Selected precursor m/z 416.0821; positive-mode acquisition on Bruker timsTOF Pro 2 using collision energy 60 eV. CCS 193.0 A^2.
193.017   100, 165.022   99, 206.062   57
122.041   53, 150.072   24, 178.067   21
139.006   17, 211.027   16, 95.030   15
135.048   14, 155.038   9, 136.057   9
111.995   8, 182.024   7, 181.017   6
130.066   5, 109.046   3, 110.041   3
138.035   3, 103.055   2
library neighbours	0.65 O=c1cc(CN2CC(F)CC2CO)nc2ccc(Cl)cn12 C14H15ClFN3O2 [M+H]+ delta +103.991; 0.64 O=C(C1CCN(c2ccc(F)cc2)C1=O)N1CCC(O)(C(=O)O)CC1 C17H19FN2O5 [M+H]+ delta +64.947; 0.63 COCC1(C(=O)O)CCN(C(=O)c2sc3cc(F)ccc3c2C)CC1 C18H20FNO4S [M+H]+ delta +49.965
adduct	[M+H]+
neutral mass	415.0735
formula	C20H15ClFN3O4
diagnostic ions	109.046 = fluorobenzyl
smiles	O=C(OCc1cc(=O)n2cc(Cl)ccc2n1)C1CCN(c2ccc(F)cc2)C1=O
name	{7-chloro-4-oxo-4H-pyrido[1,2-a]pyrimidin-2-yl}methyl 1-(4-fluorophenyl)-2-oxopyrrolidine-3-carboxylate
